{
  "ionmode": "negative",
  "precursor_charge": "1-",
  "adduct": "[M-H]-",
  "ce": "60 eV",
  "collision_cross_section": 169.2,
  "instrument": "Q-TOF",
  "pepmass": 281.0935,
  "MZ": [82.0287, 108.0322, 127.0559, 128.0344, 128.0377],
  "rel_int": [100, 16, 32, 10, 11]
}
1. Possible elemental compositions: C16H14N2O3 (+1.2 ppm), C11H15ClN6O (+4.2 ppm), C10H16F2N2O5 (-6.9 ppm), C12H20ClFO4 (-9.4 ppm), C9H19N2O6P (+9.6 ppm); 34 CHNOPSFCl formulas within 10 ppm
2. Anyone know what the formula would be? C16H14N2O3
3. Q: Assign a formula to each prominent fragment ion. 127.0559 C10H7-; 108.0322 C5H4N2O-; 82.0287 C4H4NO-
4. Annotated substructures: amide, imide, benzene ring
5. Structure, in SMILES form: O=C1CCC(NC(=O)c2ccc3ccccc3c2)C(=O)N1
